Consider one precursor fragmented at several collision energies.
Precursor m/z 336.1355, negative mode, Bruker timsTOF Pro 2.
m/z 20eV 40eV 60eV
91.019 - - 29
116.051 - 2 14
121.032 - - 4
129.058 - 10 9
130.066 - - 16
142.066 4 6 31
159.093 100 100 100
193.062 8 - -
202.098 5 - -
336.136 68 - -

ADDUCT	[M-H]-
FORMULA	C19H19N3O3
SMILES	O=C(NCCc1c[nH]c2ccccc12)NCc1ccc2c(c1)OCO2
